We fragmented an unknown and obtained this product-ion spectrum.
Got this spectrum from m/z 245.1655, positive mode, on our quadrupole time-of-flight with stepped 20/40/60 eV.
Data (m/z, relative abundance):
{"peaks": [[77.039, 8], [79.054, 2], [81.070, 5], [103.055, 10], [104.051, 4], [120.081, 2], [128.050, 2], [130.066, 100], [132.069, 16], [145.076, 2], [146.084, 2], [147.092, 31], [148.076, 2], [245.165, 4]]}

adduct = [M+H]+
precursor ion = C15H21N2O+
fragments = 147.092 C9H11N2+, 132.069 C8H8N2+, 130.066 C9H8N+
diagnostic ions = 77.039 = phenyl
formula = C15H20N2O
groups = amide; benzene ring; indole
smiles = Cc1[nH]c2ccccc2c1NC(=O)CCC(C)C
